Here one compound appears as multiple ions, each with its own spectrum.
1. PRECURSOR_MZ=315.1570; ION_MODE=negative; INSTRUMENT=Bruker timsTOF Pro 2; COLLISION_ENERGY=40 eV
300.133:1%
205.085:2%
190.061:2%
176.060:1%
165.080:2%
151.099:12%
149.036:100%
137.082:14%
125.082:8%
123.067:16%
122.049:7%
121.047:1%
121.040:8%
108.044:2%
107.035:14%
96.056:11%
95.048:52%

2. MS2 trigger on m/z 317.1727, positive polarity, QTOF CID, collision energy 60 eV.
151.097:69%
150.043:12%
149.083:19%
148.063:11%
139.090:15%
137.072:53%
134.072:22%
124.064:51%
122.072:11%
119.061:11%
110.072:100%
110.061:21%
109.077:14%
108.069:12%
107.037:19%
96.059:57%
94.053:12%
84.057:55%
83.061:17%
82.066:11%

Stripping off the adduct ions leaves 316.1643 from 315.1570 as [M-H]-; 316.1654 from 317.1727 as [M+H]+.
formula	C15H20N6O2
fragments	from the [M+H]+ precursor, 151.097 C7H11N4+, 137.072 C7H9N2O+, 134.072 C7H8N3+, 110.072 C5H8N3+, 84.057 C3H6N3+
smiles	COc1ccc(NC(=O)C2Cn3c(C)nnc3CN2C)c(C)n1
